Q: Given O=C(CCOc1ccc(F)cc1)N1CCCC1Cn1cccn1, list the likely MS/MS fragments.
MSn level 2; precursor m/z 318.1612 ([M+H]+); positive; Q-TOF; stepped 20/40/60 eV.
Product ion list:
(68.050,38) "C4H6N+"
(69.057,22) "C4H7N+"
(82.065,35) "C5H8N+"
(83.073,28) "C5H9N+"
(84.081,404) "C5H10N+"
(95.029,68) "C6H4F+"
(97.045,37) "C6H6F+"
(111.104,78) "C7H13N+"
(125.040,48) "C7H6FO+"
(138.092,515) "C8H12NO+"
(152.119,53)
(206.129,28) "C11H16N3O+"
(250.125,999) "C14H17FNO2+"
(318.162,248) "C17H21FN3O2+"
